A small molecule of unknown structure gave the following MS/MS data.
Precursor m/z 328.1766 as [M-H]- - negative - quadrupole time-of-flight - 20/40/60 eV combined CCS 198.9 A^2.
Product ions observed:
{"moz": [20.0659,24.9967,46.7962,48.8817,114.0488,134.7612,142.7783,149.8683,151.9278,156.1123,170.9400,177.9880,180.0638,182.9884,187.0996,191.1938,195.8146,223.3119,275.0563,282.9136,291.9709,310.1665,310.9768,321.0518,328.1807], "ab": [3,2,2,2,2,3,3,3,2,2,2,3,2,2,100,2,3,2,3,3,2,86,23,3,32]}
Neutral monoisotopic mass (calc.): 329.1852. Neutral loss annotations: H2O (water) to 310.1665. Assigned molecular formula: C17H23N5O2. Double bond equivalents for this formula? 9. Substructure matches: alcohol; urea; pyridine; piperidine; pyrazole. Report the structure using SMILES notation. Cc1cc(C)nn1-c1ccc(NC(=O)N2CCCC(O)C2C)cn1.
